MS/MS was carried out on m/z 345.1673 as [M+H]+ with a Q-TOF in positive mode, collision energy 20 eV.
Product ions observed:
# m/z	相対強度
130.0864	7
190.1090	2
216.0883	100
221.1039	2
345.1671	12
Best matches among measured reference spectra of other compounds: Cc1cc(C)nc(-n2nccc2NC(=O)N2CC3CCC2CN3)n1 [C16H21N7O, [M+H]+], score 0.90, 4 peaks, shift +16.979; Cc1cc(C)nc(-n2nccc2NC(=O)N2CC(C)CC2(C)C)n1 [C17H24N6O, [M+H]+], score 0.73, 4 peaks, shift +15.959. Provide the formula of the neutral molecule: C16H20N6O3. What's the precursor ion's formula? C16H21N6O3+. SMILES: Cc1cc(C)nc(-n2nccc2NC(=O)N2CCC(C)(C(=O)O)C2)n1.
